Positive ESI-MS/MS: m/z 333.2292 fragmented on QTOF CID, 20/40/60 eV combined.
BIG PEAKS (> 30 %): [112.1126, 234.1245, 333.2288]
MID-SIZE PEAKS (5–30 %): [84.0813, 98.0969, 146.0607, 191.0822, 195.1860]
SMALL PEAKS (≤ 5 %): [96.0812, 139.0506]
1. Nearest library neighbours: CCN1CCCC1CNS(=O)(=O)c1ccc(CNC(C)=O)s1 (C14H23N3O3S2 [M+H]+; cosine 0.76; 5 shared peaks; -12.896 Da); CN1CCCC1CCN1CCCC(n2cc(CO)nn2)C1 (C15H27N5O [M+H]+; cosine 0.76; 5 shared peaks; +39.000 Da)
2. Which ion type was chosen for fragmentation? [M+H]+
3. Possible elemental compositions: C15H29FN4O3 (-1.3 ppm), C18H28N4O2 (+2.1 ppm), C11H25FN10O (+6.7 ppm), C15H32N4O2S (-8.0 ppm), C15H29F5N2 (-9.5 ppm); 14 CHNOPSFCl formulas within 10 ppm
4. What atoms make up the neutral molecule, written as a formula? C18H28N4O2
5. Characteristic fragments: 84.0813 = tetrahydropyridinium (piperidine type)
6. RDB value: 7
7. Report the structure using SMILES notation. CN1CCCC1CCN1CCC(Oc2ccnc(C(N)=O)c2)CC1
